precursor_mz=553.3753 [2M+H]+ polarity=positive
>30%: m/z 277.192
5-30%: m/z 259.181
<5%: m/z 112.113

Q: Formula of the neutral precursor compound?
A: C16H24N2O2
Q: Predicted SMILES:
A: CCC1(CNC(=O)NCc2cccc(CO)c2)CCC1
Q: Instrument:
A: Bruker timsTOF Pro 2
Q: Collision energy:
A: 20 eV
Q: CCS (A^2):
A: 237.6
